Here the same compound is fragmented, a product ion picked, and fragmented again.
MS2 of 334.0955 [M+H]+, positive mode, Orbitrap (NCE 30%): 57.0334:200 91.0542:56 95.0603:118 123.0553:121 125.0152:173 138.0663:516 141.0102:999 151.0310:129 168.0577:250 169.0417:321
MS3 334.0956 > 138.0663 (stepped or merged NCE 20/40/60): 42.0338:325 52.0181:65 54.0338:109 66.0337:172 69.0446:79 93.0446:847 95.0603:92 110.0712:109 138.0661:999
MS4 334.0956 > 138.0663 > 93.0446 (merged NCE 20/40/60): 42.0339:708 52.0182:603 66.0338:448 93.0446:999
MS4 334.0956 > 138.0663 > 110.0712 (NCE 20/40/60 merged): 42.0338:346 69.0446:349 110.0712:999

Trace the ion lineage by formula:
C16H17ClN3O3+ -(C10H9ClO2)-> C6H8N3O+ -(CH3NO)-> C5H5N2+
C16H17ClN3O3+ -(C10H9ClO2)-> C6H8N3O+ -(CO)-> C5H8N3+
{"formula": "C16H16ClN3O3", "smiles": "CCC(NC(=O)c1ccnc(C)n1)(C(=O)O)c1ccc(Cl)cc1"}
